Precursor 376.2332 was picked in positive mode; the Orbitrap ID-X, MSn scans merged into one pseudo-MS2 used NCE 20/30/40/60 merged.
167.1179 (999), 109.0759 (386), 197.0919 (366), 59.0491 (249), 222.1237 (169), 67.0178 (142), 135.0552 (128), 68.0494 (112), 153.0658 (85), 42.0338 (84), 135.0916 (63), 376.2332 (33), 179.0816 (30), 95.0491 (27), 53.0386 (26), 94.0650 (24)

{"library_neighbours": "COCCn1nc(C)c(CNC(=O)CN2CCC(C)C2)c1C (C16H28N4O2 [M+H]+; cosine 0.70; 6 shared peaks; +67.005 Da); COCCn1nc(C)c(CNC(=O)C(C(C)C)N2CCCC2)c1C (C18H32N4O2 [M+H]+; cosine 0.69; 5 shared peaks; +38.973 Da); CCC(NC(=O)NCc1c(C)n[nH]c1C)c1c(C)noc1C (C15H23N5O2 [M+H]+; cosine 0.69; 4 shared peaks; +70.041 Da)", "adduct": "[M+H]+", "neutral_mass": "375.2270", "formula": "C19H29N5O3", "fragments": "167.1179 C9H15N2O+; 109.0759 C6H9N2+; 59.0491 C3H7O+", "rdbe": "8", "smiles": "COCCn1nc(C)c(CN(C)C(=O)c2n[nH]c3c2CC(C)OC3C)c1C"}
